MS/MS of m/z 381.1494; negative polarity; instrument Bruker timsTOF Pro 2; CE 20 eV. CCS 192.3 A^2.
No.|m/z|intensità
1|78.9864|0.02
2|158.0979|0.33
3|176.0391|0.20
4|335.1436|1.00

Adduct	[M+HCOO]-
Neutral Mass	336.1508
Formula	C17H24N2O3S
Precursor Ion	C18H25N2O5S-
Smiles	CC(CCS(C)(=O)=O)NC(=O)N1CCC=C(c2ccccc2)C1
